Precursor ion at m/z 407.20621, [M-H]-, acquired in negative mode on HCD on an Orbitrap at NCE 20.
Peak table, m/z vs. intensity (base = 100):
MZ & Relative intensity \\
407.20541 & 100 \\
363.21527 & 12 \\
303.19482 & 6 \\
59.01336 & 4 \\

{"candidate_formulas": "C15H29FN6O6 (+0.6 ppm), C17H34FN4O2PS (+2.6 ppm), C22H32O7 (-3.2 ppm), C16H30F2N6O2S (+3.9 ppm), C18H36N2O4S2 (+4.5 ppm); 40 CHNOPSFCl formulas within 5 ppm", "formula": "C22H32O7", "fragments": "363.21527 C21H31O5-, 303.19482 C19H27O3-, 59.01336 C2H3O2-", "diagnostic_ions": "59.01336 = acetate or sugar cross-ring ion", "class": "Naphthofurans", "smiles": "CC(=O)OC1C(O)C2C(C)C3=CC(=O)OC3(O)CC2C2(C)CCCC(C)(CO)C12"}
